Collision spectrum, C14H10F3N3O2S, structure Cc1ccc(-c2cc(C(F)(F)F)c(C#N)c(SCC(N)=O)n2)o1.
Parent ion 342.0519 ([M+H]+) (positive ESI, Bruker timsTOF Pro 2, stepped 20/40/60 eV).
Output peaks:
MZ	int
176.0318	3.7
223.0491	5.7
236.0562	4.6
249.0301	4.7
251.0433	3.2
253.0055	3.2
253.0589	4.8
263.0434	3.9
269.0359	9.4
297.0309	100.0
325.0257	45.2
342.0531	5.2
